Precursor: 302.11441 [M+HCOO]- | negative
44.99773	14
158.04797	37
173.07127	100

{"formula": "C14H15N3O2", "smiles": "Cn1c(=O)ccc2ccc(NC(=O)NC3CC3)cc21", "instrument": "Orbitrap ID-X", "collision_energy": "60% (normalized)"}
